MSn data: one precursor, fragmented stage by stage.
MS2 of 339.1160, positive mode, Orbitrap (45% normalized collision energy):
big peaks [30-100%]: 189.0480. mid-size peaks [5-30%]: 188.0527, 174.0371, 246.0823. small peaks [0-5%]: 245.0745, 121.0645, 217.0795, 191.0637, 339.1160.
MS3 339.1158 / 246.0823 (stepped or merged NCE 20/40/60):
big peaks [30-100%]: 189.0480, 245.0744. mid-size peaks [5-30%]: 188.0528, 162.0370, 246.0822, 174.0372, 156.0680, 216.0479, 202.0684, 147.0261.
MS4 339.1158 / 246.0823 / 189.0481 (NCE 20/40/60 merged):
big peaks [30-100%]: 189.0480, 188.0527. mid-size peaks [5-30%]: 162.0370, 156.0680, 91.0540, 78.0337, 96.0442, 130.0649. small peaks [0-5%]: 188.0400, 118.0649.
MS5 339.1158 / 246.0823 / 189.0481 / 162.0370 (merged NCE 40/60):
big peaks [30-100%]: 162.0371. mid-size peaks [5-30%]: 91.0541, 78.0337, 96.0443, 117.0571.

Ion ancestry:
C19H19N2O2S+, minus C6H5O gives C13H14N2OS+, minus C3H5O gives C10H9N2S+, minus CHN gives C9H8NS+
Adduct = [M+H]+
Formula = C19H18N2O2S
Smiles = CC(Oc1ccccc1)C(=O)NCc1cncc(-c2cccs2)c1
